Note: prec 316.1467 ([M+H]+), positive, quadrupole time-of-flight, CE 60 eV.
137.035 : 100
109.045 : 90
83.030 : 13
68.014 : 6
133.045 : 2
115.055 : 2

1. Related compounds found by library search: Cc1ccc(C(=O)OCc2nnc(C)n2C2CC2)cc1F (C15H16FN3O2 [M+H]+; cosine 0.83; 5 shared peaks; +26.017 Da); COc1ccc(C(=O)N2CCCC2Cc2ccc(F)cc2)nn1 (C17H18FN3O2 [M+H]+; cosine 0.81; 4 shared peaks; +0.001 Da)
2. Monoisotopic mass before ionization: 315.1383
3. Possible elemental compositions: C8H20F2N7O2P (+3.2 ppm), C17H18FN3O2 (+3.5 ppm), C10H23F2N5S2 (+9.9 ppm); 36 CHNOPSFCl formulas within 10 ppm
4. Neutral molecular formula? C17H18FN3O2
5. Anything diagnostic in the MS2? 109.045 = fluorobenzyl
6. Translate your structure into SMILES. O=C(NCC1(c2cccc(F)c2)CCC1)c1cc2n(n1)CCO2
7. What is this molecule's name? N-{[1-(3-fluorophenyl)cyclobutyl]methyl}-2H,3H-pyrazolo[3,2-b][1,3]oxazole-6-carboxamide
